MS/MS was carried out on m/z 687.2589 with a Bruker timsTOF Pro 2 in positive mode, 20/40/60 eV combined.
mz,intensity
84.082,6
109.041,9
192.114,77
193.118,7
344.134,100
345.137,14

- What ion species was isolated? [2M+H]+
- Proposed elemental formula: C14H16F3N5O2
- Which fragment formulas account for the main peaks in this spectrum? 84.082 C5H10N+
- What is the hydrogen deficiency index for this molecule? 8
- What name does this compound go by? 1-(3-methyl-1H-pyrazole-5-carbonyl)-2-[5-(2,2,2-trifluoroethyl)-1,3,4-oxadiazol-2-yl]piperidine
- Putative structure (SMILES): Cc1cc(C(=O)N2CCCCC2c2nnc(CC(F)(F)F)o2)[nH]n1
